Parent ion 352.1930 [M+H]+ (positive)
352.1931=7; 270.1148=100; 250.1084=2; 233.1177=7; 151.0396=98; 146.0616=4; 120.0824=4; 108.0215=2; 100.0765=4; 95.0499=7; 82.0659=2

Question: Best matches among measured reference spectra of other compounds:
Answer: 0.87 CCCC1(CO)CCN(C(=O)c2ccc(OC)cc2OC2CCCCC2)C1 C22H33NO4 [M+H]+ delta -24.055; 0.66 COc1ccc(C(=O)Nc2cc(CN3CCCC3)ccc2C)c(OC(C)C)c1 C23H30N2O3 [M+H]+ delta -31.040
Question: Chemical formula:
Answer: C19H26FNO4
Question: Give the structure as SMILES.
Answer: COc1ccc(C(=O)N2CCC(F)(CO)C2)c(OC2CCCCC2)c1
Question: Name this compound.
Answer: {1-[2-(cyclohexyloxy)-4-methoxybenzoyl]-3-fluoropyrrolidin-3-yl}methanol
Question: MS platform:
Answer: Bruker timsTOF Pro 2
Question: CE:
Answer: 20/40/60 eV combined
Question: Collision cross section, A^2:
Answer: 187.8
